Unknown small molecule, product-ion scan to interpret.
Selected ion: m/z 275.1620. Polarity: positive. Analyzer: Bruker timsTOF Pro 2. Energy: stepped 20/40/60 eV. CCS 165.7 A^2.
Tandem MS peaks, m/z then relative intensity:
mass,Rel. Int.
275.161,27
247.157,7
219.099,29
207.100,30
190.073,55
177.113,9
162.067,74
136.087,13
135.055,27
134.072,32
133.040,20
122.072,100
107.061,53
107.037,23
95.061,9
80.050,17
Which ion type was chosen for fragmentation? [M+H]+. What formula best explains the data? C13H18N6O. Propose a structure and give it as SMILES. N(C(=O)c1nnn(-c2cnn(C)c2)c1C)C1CC1(C)C.
